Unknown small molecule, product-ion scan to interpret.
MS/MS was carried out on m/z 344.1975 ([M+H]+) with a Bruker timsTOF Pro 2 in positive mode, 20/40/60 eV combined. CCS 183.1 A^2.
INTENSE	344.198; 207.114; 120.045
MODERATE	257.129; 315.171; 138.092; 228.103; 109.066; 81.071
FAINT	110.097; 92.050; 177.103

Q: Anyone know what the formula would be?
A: C19H25N3O3
Q: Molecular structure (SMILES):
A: O=C(Nc1ccc(C(=O)N2CCOCC2)cc1)C1CC12CCNCC2
